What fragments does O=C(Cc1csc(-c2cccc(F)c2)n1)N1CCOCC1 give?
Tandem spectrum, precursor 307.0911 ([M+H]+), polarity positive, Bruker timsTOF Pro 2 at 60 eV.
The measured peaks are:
70.0655; 156 <C4H8N+> | 70.9953; 999 | 88.0760; 363 <C4H10NO+> | 95.0295; 46 <C6H4F+> | 122.0405; 514 | 148.0548; 21 | 165.0180; 23 | 192.0281; 177 <C10H7FNS+> | 193.0355; 116 <C10H8FNS+>
CCS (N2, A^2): 169.9
